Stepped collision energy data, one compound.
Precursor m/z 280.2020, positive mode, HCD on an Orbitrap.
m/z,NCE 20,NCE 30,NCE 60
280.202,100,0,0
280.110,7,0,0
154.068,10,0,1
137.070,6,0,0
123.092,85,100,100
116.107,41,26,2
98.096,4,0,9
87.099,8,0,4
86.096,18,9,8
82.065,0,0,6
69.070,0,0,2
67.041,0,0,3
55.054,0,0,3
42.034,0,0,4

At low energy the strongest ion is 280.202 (C15H26N3O2+), but at high energy 123.092 (C7H11N2+) outgrows it.
Question: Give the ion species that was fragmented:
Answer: [M+H]+
Question: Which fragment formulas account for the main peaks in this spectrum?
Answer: 123.092 C7H11N2+; 116.107 C6H14NO+; 86.096 C5H12N+
Question: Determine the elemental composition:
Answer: C15H25N3O2
Question: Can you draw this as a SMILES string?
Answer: CCC1CN(C(=O)CC(C)c2c(C)n[nH]c2C)CC1O
